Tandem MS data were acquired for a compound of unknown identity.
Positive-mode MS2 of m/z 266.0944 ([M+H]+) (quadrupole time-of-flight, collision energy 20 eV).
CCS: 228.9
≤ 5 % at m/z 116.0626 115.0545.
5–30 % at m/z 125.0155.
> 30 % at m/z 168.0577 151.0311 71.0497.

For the [M+H]+ case the neutral comes to 266.0944 - 1.0073 = 265.0871 Da.
Of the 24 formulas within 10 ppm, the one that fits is C14H16ClNO2 (+0.6 ppm, RDBE 7).
Fragment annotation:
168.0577 C9H11ClN+, loss of C5H6O2
151.0311 C9H8Cl+, loss of C5H9NO2
125.0155 C7H6Cl+, loss of C7H11NO2; chlorobenzyl
116.0626 C9H8+, loss of C5H9ClNO2
71.0497 C4H7O+, loss of C10H10ClNO
Q: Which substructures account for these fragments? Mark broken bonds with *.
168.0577 *NC1CC1c1cccc(Cl)c1
151.0311 *C1CC1c1cccc(Cl)c1
125.0155 *C(*)c1cccc(Cl)c1
116.0626 *c1cccc(C2CC2*)c1
We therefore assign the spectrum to O=C(NC1CC1c1cccc(Cl)c1)C1CCCO1, a compound of formula C14H16ClNO2.
